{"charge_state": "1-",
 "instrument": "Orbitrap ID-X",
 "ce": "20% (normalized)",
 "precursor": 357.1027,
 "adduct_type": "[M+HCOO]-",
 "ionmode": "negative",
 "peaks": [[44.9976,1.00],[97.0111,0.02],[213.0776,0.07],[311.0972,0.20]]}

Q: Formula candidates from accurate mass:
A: C16H16N4OS (0.0 ppm), C11H20O10 (-3.7 ppm), C7H16F4N4O5 (-3.8 ppm); 24 CHNOPSFCl formulas within 5 ppm
Q: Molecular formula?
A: C16H16N4OS
Q: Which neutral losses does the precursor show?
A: CH2O2 (formic acid from the adduct) to 311.0972
Q: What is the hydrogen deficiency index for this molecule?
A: 11
Q: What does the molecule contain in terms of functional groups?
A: amide; pyridine; thiophene; pyrazole
Q: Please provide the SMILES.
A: Cn1cc(-c2cc(CNC(=O)Cc3cccs3)ccn2)cn1
